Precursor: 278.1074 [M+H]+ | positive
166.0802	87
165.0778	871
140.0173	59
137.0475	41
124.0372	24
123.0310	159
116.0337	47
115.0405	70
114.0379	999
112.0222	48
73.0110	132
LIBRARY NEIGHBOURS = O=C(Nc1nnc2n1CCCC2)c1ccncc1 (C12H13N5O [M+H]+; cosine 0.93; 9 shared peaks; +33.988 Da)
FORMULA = C12H15N5OS
SMILES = Cc1nc(C)c(C(=O)Nc2nnc3n2CCCC3)s1
INSTRUMENT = Bruker timsTOF Pro 2
COLLISION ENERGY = 40 eV
CCS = 163.6
